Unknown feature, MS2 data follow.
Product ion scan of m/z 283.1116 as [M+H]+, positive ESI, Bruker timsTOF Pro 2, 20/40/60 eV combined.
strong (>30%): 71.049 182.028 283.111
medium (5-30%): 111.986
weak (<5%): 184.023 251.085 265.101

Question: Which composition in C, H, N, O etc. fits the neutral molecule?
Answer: C13H18N2O3S
Question: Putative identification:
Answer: 4-[(3R)-3-methoxypyrrolidine-1-carbonyl]-2-(oxolan-2-yl)-1,3-thiazole
Question: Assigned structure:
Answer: COC1CCN(C(=O)c2csc(C3CCCO3)n2)C1
